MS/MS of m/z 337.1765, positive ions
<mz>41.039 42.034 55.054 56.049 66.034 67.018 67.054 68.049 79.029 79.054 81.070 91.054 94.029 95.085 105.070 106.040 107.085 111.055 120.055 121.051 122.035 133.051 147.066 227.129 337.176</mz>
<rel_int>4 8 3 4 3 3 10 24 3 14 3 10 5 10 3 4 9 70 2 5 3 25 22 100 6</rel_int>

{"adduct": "[M+H]+", "neutral_mass": "336.1699", "candidate_formulas": "C17H30ClFOS (+0.7 ppm), C18H20N6O (-1.9 ppm), C13H20F4N6 (+2.0 ppm), C16H29ClO5 (-3.4 ppm), C15H29FN2OS2 (-3.9 ppm); 19 CHNOPSFCl formulas within 5 ppm", "formula": "C18H20N6O", "fragments": "227.129 C13H15N4+, 147.066 C7H7N4+, 133.051 C6H5N4+, 111.055 C5H7N2O+, 79.054 C6H7+", "groups": "nitrile, pyrrolidine, pyrimidine", "smiles": "Cc1ccnc(OCC23CCCC2CN(c2nccc(C#N)n2)C3)n1", "instrument": "Orbitrap ID-X, MSn scans merged into one pseudo-MS2", "collision_energy": "stepped or merged NCE 15/20/40/60"}
